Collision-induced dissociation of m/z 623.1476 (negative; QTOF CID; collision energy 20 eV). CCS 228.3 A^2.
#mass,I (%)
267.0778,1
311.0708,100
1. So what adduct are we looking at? [2M-H]-
2. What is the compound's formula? C13H16N2O5S
3. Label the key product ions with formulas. 311.0708 C13H15N2O5S-
